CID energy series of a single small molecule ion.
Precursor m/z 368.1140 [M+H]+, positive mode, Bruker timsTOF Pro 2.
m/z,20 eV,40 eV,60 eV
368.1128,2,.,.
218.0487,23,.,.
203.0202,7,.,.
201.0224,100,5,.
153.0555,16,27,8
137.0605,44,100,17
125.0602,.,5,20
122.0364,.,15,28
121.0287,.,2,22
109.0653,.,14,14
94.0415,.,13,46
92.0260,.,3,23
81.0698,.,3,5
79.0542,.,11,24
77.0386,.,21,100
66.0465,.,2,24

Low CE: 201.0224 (C8H9O4S+) most intense. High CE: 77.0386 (C6H5+) most intense.
- Fragment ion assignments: 218.0487 C8H12NO4S+; 201.0224 C8H9O4S+; 125.0602 C7H9O2+; 122.0364 C7H6O2+; 121.0287 C7H5O2+; 109.0653 C7H9O+; 94.0415 C6H6O+; 92.0260 C6H4O+
- Chemical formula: C15H20F3NO4S
- Write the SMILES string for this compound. COc1ccc(S(=O)(=O)NC2CCCC(C(F)(F)F)C2)cc1OC
- Record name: 3,4-dimethoxy-N-[3-(trifluoromethyl)cyclohexyl]benzene-1-sulfonamide
